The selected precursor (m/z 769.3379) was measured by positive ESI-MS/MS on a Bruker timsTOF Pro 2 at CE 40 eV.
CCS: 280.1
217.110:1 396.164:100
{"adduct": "[2M+Na]+", "formula": "C18H23N5O4", "fragments": "396.164 C18H23N5NaO4+", "rdbe": "10"}
